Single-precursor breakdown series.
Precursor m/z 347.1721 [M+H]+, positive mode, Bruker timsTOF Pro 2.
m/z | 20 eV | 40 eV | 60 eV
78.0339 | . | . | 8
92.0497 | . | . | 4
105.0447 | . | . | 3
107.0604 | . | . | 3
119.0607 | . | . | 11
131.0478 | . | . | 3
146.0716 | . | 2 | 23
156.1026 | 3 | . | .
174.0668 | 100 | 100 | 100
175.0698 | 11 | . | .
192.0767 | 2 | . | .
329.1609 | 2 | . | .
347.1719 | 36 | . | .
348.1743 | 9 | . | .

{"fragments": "174.0668 C9H8N3O+; 146.0716 C8H8N3+", "formula": "C17H22N4O4", "smiles": "COCC1(C(=O)O)CCCN(C(=O)c2cnn3c(C)cc(C)nc23)C1", "name": "1-{5,7-dimethylpyrazolo[1,5-a]pyrimidine-3-carbonyl}-3-(methoxymethyl)piperidine-3-carboxylic acid"}
